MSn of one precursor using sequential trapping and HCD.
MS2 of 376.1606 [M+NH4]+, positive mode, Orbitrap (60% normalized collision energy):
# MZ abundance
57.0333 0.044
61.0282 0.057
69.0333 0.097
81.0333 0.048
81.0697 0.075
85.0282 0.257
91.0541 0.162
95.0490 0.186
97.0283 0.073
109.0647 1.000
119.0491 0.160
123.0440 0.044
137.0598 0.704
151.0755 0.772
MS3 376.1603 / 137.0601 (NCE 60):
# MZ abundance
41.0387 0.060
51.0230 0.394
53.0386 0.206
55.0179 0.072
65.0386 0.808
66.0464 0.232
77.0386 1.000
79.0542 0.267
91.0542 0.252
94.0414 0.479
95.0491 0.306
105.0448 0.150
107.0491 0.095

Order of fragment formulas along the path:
C16H26NO9+, minus C8H17NO7 gives C8H9O2+
formula	C16H22O9
smiles	COc1c(CCC(=O)O)cccc1OC1OC(CO)C(O)C(O)C1O
